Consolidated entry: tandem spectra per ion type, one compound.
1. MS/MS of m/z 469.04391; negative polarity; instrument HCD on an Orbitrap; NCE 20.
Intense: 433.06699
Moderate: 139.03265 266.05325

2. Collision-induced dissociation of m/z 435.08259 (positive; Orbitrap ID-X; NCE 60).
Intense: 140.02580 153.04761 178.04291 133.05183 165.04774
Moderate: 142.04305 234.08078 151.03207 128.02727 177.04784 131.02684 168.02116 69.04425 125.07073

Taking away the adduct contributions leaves 434.0745 from 469.04391 as [M+Cl]-, 434.0753 from 435.08259 as [M+H]+.
FORMULA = C18H19ClN6OS2
FRAGMENTS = from the [M+H]+ precursor, 234.08078 C10H12N5S+, 153.04761 C7H9N2S+, 151.03207 C7H7N2S+, 142.04305 C5H8N3S+, 140.02580 C7H7ClN+
SMILES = Cc1cc(C)nc(SCc2nnc(SCC(=O)Nc3cccc(Cl)c3)n2C)n1
